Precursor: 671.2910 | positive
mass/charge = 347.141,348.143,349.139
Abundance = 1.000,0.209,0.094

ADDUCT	[2M+Na]+
NEUTRAL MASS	324.1508
FORMULA	C16H24N2O3S
INSTRUMENT	Bruker timsTOF Pro 2
COLLISION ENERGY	20 eV
CCS	261.8
